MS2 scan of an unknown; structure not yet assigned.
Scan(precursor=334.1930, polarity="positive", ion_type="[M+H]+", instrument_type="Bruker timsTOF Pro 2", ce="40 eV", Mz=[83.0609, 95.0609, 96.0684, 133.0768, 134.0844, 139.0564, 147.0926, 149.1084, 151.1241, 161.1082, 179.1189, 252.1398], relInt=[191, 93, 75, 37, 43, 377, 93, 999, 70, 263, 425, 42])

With [M+H]+ as the ion type, we get M = 334.1930 - 1.0073 = 333.1857.
For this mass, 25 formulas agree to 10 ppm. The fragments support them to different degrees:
C11H24FN9S -0.7 ppm, 100%
C18H24FN3O2 +1.4 ppm, 100%
C15H25F2N3O3 -2.0 ppm, 98%
C11H21F2N9O +6.0 ppm, 100%
Coverage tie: C18H24FN3O2 and C11H24FN9S. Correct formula C18H24FN3O2, mass error +1.4 ppm, RDBE 8.
Major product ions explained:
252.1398 C14H19FNO2+, loss of C4H6N2
139.0564 C8H8FO+, loss of C10H17N3O
134.0844 C8H10N2+, loss of C10H15FNO2
96.0684 C5H8N2+, loss of C13H17FNO2
95.0609 C5H7N2+, loss of C13H18FNO2
83.0609 C4H7N2+, loss of C14H18FNO2
Substructure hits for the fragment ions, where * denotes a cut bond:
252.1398 *C(NCc1cccc(OC)c1F)C1CCOCC1
139.0564 *Cc1cccc(OC)c1F
96.0684 *C(*)c1nccn1C
95.0609 *C(*)c1nccn1C
Structure: COc1cccc(CNC(c2nccn2C)C2CCOCC2)c1F (C18H24FN3O2).
